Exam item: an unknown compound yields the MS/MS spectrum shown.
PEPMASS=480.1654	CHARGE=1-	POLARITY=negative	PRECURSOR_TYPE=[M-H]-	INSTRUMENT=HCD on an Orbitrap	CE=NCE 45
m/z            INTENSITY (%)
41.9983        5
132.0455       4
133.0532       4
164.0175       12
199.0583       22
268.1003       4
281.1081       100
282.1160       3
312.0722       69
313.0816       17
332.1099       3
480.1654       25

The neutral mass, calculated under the [M-H]- assumption, is 480.1654 + 1.0073 = 481.1727 Da.
Taking C27H31NO3S2 from the 137 candidates at 5 ppm (-3.9 ppm error, RDBE 13).
The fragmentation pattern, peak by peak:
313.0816 C14H19NO3S2-, loss of C13H11
312.0722 C14H18NO3S2-, loss of C13H12
281.1081 C14H19NO3S-, loss of C13H11S
268.1003 C13H18NO3S-, loss of C14H12S
199.0583 C13H11S-, loss of C14H19NO3S
164.0175 C8H6NOS-, loss of C19H24O2S
133.0532 C8H7NO-, loss of C19H23O2S2
132.0455 C8H6NO-, loss of C19H24O2S2
41.9983 CNO-, loss of C26H30O2S2; cyanate
Structural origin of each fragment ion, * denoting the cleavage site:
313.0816 *SCc1ccc(C(=O)NS(=O)(=O)CCCCCC)cc1
312.0722 *SCc1ccc(C(=O)NS(=O)(=O)CCCCCC)cc1
281.1081 *Cc1ccc(C(=O)NS(=O)(=O)CCCCCC)cc1
268.1003 *c1ccc(C(=O)NS(=O)(=O)CCCCCC)cc1
So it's C(C)CCCCS(=O)(=O)NC(=O)c1ccc(CSCc2ccc(-c3ccccc3)cc2)cc1, which fits C27H31NO3S2.
